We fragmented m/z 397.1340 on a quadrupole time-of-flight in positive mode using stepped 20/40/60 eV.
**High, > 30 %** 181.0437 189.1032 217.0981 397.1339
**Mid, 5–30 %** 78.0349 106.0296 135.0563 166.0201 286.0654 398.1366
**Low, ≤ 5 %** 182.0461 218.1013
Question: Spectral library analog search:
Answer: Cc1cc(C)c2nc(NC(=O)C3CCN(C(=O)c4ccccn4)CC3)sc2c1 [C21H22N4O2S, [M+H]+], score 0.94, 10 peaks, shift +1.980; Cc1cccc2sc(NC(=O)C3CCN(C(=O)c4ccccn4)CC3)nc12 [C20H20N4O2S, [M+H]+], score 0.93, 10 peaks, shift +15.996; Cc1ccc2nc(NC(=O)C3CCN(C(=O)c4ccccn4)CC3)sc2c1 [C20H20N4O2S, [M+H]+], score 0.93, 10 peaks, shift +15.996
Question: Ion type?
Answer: [M+H]+
Question: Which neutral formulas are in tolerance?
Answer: C20H20N4O3S (+2.8 ppm), C9H26ClFN8O2S2 (-6.4 ppm), C13H17FN10O2S (+6.7 ppm), C13H25N4O6PS (+8.8 ppm); 170 CHNOPSFCl formulas within 10 ppm
Question: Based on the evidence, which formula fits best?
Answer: C20H20N4O3S
Question: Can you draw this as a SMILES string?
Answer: COc1cccc2sc(NC(=O)C3CCN(C(=O)c4ccccn4)CC3)nc12
